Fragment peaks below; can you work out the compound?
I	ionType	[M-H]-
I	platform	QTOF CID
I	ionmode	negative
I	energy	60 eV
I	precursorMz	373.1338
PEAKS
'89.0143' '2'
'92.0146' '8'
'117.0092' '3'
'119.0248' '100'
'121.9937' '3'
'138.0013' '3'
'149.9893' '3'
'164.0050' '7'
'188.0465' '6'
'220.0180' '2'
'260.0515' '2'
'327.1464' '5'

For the [M-H]- case the neutral comes to 373.1338 + 1.0073 = 374.1411 Da.
Neutral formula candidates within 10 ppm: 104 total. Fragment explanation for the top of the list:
C18H22N4O3S -0.5 ppm, 100%
C13H23ClN8OS +1.8 ppm, 100%
C11H22N10OS2 -2.3 ppm, 100%
Fragment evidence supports C18H22N4O3S and C11H22N10OS2 equally; accepted formula C18H22N4O3S at -0.5 ppm with RDBE 10.
Assigned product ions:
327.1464 C17H19N4O3-, loss of CH2S
188.0465 C9H6N3O2-, loss of C9H15NOS
164.0050 C7H4N2OS-, loss of C11H17N2O2
149.9893 C6H2N2OS-, loss of C12H19N2O2
119.0248 C6H3N2O-, loss of C12H18N2O2S
ID: O=c1[nH]c(SC)c(C#N)cc1C(=O)NC1CCC(C(=O)N2CCCC2)C1  FORMULA: C18H22N4O3S
